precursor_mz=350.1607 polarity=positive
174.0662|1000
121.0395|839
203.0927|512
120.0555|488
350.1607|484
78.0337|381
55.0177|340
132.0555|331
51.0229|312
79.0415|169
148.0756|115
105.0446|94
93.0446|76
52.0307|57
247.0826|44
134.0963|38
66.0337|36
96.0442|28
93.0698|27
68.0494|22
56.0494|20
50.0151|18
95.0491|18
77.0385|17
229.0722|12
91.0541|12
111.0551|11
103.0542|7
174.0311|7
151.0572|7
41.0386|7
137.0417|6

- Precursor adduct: [M+H]+
- Possible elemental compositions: C19H27NOS2 (0.0 ppm), C11H23N7O4S (+0.6 ppm), C15H24FNO7 (-0.7 ppm), C19H19N5O2 (-1.3 ppm), C14H22F3N5S (-3.9 ppm); 27 CHNOPSFCl formulas within 5 ppm
- Elemental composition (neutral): C19H19N5O2
- Interpreted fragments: 203.0927 C10H11N4O+; 174.0662 C9H8N3O+; 148.0756 C9H10NO+; 132.0555 C7H6N3+; 120.0555 C6H6N3+; 79.0415 C5H5N+; 78.0337 C5H4N+; 55.0177 C3H3O+
- DBE: 13
- Inferred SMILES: c1(-c2noc(C3CN(C(=O)Nc4ccc(C)c(C)c4)C3)n2)cccnc1
- Which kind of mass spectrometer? Orbitrap ID-X, MSn scans merged into one pseudo-MS2
- Energy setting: merged NCE 20/30/40/60
